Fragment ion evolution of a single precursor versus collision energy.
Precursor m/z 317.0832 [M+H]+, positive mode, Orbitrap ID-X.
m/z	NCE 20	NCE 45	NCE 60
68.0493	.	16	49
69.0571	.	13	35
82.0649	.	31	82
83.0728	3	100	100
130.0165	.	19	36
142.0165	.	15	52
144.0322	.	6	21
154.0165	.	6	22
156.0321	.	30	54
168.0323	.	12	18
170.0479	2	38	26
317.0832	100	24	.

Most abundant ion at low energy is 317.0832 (C12H18ClN4O2S+); at high energy it is 83.0728 (C5H9N+).
Fragmentation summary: 170.0479 C7H9ClN3+, 168.0323 C7H7ClN3+, 156.0321 C6H7ClN3+, 154.0165 C6H5ClN3+, 144.0322 C5H7ClN3+, 142.0165 C5H5ClN3+, 130.0165 C4H5ClN3+, 83.0728 C5H9N+. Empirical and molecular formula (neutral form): C12H17ClN4O2S. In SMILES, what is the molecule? N1(S(=O)(=O)C2CC2)CCCN(c2ncc(Cl)cn2)CC1. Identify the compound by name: 1-(5-chloropyrimidin-2-yl)-4-(cyclopropanesulfonyl)-1,4-diazepane.
